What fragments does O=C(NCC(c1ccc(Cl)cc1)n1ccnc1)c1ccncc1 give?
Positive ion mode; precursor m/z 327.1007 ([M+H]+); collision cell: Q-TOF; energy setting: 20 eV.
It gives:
	mass=69.0452;height=16
	mass=106.0292;height=29
	mass=259.0638;height=100
